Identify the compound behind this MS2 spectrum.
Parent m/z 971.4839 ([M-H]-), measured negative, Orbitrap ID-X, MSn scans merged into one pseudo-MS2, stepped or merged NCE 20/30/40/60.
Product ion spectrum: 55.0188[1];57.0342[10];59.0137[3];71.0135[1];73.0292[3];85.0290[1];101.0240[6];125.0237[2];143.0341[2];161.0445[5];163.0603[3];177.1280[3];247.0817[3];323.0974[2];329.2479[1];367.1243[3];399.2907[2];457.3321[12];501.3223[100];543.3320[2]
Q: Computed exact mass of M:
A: 972.4930
Q: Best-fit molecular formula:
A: C48H76O20
Q: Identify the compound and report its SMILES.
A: C=C(C)C1CCC2(C(=O)OC3OC(COC4OC(CO)C(OC5OC(C)C(O)C(O)C5O)C(O)C4O)C(O)C(O)C3O)CCC3(C)C(CC(O)C4C5(C)C(CC(=O)O)OC(C)(C)C5CCC43C)C12
Q: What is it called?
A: Isochiisanoside
Q: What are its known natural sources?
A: Eleutherococcus divaricatus, Eleutherococcus sessiliflorus, among others
